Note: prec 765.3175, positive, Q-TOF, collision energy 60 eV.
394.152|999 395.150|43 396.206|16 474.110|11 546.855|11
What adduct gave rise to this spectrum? [2M+Na]+
Determine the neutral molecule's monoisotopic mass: 371.1634
Which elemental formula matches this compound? C23H21N3O2
